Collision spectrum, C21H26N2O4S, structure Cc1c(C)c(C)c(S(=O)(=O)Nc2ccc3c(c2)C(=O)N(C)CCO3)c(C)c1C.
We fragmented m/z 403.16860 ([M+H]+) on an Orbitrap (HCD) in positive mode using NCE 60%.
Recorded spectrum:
192.08916 6 C10H12N2O2+, 191.08134 34 C10H11N2O2+, 163.08673 2 C9H11N2O+, 152.03407 100, 149.04717 2 C8H7NO2+, 148.03914 4 C8H6NO2+, 147.11655 2 C11H15+, 135.06766 7 C8H9NO+, 134.05992 3 C8H8NO+, 134.02345 29 C7H4NO2+, 120.04420 9 C7H6NO+, 107.01255 2, 106.02853 14 C6H4NO+, 82.02853 2 C4H4NO+, 80.01295 2 C4H2NO+, 78.03370 4 C5H4N+
